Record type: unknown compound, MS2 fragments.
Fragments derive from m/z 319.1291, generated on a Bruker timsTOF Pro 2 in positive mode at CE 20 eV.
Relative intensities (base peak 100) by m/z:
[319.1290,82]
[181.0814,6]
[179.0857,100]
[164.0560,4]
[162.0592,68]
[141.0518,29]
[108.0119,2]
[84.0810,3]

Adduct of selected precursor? [M+H]+. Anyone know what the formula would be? C14H20F2N2O2S. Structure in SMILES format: CC(NCC1CCCN1S(C)(=O)=O)c1cc(F)cc(F)c1.
